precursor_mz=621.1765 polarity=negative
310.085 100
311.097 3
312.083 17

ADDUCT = [2M-H]-
NEUTRAL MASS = 311.0924
FORMULA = C15H18ClNO4
FRAGMENTS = 310.085 C15H17ClNO4-
RDBE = 7
INSTRUMENT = Bruker timsTOF Pro 2
COLLISION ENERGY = 20 eV
CCS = 234.5
